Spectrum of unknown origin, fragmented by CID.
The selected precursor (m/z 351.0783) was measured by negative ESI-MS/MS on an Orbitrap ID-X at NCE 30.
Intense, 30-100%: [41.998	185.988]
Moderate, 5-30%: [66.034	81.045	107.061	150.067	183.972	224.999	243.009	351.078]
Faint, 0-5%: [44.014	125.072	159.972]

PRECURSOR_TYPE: [M-H]-
Neutral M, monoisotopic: 352.0858
Precursor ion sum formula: C16H17Cl2N4O-
For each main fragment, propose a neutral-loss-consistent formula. 243.009 C10H9Cl2N2O-; 185.988 C8H6Cl2N-; 41.998 CNO-
Suggest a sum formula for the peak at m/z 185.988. C8H6Cl2N-
Neutral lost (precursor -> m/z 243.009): C6H8N2
Any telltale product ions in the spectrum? 41.998 = cyanate
Predicted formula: C16H18Cl2N4O
Hydrogen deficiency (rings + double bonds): 9
Substructures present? amide; aniline nitrogen; benzene ring; pyrazole; aryl chloride
Tentative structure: Cc1cc(C(=O)N2CCCN(c3ccc(Cl)c(Cl)c3)CC2)n[nH]1
So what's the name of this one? 1-(3,4-dichlorophenyl)-4-(3-methyl-1H-pyrazole-5-carbonyl)-1,4-diazepane
